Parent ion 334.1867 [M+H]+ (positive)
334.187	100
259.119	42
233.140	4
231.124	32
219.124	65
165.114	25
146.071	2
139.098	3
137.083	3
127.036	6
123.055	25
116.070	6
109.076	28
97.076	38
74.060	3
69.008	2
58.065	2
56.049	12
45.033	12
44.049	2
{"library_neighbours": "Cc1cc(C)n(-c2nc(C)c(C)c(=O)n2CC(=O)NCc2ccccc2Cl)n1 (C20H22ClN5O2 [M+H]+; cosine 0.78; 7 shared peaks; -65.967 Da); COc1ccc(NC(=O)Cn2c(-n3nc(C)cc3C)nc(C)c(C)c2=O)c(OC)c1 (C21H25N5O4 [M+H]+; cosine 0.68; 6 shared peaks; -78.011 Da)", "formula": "C16H23N5O3", "fragments": "259.119 C13H15N4O2+, 219.124 C11H15N4O+, 97.076 C5H9N2+", "smiles": "CCc1cc(=O)n(CC(=O)NCCOC)c(-n2nc(C)cc2C)n1", "instrument": "Orbitrap ID-X", "collision_energy": "NCE 20/30/60 merged"}
